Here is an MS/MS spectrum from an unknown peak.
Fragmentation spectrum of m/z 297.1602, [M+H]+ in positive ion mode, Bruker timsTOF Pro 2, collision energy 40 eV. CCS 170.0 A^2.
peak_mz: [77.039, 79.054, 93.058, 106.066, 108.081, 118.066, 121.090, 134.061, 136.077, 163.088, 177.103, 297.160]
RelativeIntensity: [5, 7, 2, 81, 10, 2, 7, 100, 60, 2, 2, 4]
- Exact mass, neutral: 296.1525
- Name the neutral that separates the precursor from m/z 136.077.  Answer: C10H11NO
- Structurally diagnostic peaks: 77.039 = phenyl
- Determine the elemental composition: C18H20N2O2
- Structural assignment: Cc1ccc(C(=O)N2CCOCC2c2ccccc2)c(C)n1
- Exam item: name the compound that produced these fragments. 4-(2,6-dimethylpyridine-3-carbonyl)-3-phenylmorpholine
